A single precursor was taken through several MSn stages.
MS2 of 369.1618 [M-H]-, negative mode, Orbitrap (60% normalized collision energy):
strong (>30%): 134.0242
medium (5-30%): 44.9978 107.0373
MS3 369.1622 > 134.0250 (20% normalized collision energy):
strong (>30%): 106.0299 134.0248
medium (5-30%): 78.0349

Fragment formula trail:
C21H22FN2O3- -(C14H18FNO)-> C7H4NO2-
Formula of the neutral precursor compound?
C21H23FN2O3
Structure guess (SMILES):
CC(c1ccccc1F)N1CCC(C(=O)Nc2ccc3c(c2)OCO3)CC1
